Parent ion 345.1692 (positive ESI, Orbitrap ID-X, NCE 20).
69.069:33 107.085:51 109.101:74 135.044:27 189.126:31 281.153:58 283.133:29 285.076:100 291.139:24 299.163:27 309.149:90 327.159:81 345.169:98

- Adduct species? [M+H-H2O]+
- Write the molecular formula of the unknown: C20H26O6
- Precursor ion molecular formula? C20H25O5+
- How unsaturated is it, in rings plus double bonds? 8
- Report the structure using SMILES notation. C=C1C(=O)C23C(=O)OC4CCC(C)(C)C5C(O)OCC45C2CCC1C3O
- What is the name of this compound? Enmein, 13-deoxy-19-hydroxy-, (19R)-
